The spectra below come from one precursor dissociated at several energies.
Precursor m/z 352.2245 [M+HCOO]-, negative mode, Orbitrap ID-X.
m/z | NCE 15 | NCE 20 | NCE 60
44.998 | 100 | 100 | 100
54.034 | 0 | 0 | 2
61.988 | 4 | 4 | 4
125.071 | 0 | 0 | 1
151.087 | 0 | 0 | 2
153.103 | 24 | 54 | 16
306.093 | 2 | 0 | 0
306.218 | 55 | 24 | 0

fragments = 306.218 C17H28N3O2-; 153.103 C8H13N2O-
formula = C17H29N3O2
smiles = CC(NC(=O)N1CCCC1C(=O)NC1CC1)C1CCCCC1
